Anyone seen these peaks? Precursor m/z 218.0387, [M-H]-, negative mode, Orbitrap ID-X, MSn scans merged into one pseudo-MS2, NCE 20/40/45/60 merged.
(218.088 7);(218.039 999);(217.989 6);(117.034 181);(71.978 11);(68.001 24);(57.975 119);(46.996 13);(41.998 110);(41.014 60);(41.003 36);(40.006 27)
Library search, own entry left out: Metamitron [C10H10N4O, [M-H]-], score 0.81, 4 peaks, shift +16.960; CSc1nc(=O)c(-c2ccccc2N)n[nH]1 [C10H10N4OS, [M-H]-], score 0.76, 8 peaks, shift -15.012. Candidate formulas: C8H11FNO3P (-0.4 ppm), C5H9F4N3S (+2.9 ppm), C10H9N3OS (-3.0 ppm), C12H10ClNO (+4.0 ppm); 8 CHNOPSFCl formulas within 5 ppm. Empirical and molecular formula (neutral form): C10H9N3OS. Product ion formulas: 41.998 CNO-. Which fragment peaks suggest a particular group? 41.998 = cyanate. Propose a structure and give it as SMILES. c1(SC)nc(=O)c(-c2ccccc2)n[nH]1.
